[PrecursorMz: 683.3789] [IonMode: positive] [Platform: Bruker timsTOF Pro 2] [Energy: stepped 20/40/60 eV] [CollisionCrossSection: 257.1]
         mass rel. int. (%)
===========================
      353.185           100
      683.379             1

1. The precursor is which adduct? [2M+Na]+
2. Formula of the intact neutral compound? C19H26N2O3
